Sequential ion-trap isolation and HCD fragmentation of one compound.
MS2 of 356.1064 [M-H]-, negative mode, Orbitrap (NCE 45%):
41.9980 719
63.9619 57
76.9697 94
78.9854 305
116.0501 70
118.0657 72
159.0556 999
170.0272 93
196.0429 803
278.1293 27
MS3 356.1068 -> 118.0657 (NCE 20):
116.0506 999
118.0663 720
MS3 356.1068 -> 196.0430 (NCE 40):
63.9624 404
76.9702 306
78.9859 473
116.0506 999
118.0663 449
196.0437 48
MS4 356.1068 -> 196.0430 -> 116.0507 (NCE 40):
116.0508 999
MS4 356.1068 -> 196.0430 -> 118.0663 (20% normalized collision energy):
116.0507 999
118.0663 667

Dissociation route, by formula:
C18H18N3O3S- -(C10H10N2O3S)-> C8H8N-
C18H18N3O3S- -(C9H8N2O)-> C9H10NO2S- -(CH4O2S)-> C8H6N-
C18H18N3O3S- -(C9H8N2O)-> C9H10NO2S- -(CH2O2S)-> C8H8N-
Formula	C18H19N3O3S
Smiles	N(C(=O)c1cccc(CC#N)c1)C(C)c1ccccc1NS(C)(=O)=O
